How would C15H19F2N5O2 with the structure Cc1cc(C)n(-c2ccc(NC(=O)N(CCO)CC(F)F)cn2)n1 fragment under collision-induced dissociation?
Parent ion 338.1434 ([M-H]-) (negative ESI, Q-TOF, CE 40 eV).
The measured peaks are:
84.045,"0.27" 95.062,"0.08" 107.047,"0.07" 172.053,"0.06" 172.076,"0.22" 187.099,"1.00" 211.099,"0.07" 211.104,"0.03" 213.075,"0.09" 213.081,"0.12" 227.133,"0.10" 238.108,"0.05" 254.106,"0.07" 254.142,"0.06"
